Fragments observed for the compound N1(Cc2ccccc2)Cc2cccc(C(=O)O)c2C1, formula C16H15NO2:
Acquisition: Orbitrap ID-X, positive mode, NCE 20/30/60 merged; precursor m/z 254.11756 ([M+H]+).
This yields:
91.05427 [100%],
254.11759 [37%],
162.05498 [29%],
144.04480 [5%],
65.03866 [3%],
118.06536 [3%],
116.04983 [2%]
